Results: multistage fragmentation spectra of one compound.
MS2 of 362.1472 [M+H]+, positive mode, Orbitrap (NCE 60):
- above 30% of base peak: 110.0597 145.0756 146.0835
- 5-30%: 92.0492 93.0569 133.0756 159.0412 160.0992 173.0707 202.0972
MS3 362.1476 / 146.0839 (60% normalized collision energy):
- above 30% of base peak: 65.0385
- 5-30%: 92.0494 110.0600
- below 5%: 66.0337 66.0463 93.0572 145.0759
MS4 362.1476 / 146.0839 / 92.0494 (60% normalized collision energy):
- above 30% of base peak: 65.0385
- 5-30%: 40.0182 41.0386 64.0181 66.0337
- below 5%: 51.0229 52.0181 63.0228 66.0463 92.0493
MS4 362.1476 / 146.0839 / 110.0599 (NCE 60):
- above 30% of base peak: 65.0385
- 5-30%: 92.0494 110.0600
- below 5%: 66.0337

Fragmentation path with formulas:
C19H19F3N3O+, minus C10H9F3NO gives C9H10N2+
Question: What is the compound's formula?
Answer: C19H18F3N3O
Question: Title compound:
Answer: N,2,7-trimethyl-N-[3-(trifluoromethyl)benzyl]imidazo[1,2-a]pyridine-3-carboxamide
Question: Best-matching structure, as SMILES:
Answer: Cc1ccn2c(C(=O)N(C)Cc3cccc(C(F)(F)F)c3)c(C)nc2c1
